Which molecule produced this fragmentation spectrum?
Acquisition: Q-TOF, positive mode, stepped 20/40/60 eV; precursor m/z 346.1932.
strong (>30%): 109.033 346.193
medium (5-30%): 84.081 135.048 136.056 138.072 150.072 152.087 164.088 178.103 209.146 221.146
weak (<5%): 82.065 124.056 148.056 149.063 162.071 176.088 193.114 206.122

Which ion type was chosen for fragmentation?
[M+H]+
Molecular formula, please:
C19H24FN3O2
Canonical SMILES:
Cc1ccc(C(=O)NCc2cc(F)ccc2N2CCCN(C)CC2)o1
